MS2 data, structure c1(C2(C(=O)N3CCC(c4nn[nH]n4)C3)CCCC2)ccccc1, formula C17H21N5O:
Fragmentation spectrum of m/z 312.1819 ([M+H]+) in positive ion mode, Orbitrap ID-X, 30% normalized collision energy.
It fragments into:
67.0539 ... 5 C5H7+ | 91.0539 ... 12 C7H7+ | 140.0927 ... 7 C5H10N5+ | 145.1008 ... 100 C11H13+
